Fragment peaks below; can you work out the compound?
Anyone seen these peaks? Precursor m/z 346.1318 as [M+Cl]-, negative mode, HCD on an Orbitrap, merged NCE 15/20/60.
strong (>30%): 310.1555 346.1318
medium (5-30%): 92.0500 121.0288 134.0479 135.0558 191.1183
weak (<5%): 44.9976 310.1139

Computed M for [M+Cl]-: 346.1318 - 34.9694 = 311.1624
The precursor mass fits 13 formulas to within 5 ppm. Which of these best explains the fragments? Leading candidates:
C13H22ClN7 -0.4 ppm, 79%
C11H18FN9O +1.8 ppm, 97%
C18H21N3O2 -3.1 ppm, 99%
C10H23ClFN7O -4.1 ppm, 81%
Formula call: C18H21N3O2 | -3.1 ppm | RDBE 10
Product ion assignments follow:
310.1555 C18H20N3O2-, loss of hydrogen chloride (ClH)
191.1183 C11H15N2O-, loss of C7H6ClNO
135.0558 C7H7N2O-, loss of C11H14ClNO
92.0500 C6H6N-, loss of C12H15ClN2O2
Portions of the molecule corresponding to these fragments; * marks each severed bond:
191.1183 *NN(C(=O)c1ccccc1)C(C)(C)C
135.0558 *NC(=O)Nc1ccccc1
92.0500 *Nc1ccccc1
These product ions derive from C(C)(C)(C)N(NC(=O)Nc1ccccc1)C(=O)c1ccccc1, molecular formula C18H21N3O2.
